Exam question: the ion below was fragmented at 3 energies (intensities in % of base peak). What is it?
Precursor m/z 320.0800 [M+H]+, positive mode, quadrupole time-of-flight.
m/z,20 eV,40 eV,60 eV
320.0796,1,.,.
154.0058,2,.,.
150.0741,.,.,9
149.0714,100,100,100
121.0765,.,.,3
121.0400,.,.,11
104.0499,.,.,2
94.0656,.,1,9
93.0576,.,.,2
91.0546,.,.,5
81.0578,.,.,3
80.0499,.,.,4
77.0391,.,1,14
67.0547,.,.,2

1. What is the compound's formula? C15H14ClN3O3
2. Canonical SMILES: O=C(O)c1cc(Cl)cc(NC(=O)c2n[nH]c3c2CCCC3)c1
3. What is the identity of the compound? 3-chloro-5-(4,5,6,7-tetrahydro-1H-indazole-3-amido)benzoic acid
